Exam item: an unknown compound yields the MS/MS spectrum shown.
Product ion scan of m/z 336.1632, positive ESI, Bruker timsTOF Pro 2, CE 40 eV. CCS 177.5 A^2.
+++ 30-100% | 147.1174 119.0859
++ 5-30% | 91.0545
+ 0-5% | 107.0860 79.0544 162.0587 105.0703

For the [M+H]+ case the neutral comes to 336.1632 - 1.0073 = 335.1559 Da.
Taking C18H25NO3S from the 37 candidates at 10 ppm (+1.2 ppm error, RDBE 7).
Sub-formulas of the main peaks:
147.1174 C11H15+, loss of C7H11NO3S
119.0859 C9H11+, loss of C9H15NO3S
91.0545 C7H7+, loss of C11H19NO3S; benzyl/tropylium
It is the C18H25NO3S compound drawn as CCc1ccc(C(C)(C)C(=O)N2CC3CS(=O)(=O)CC3C2)cc1.
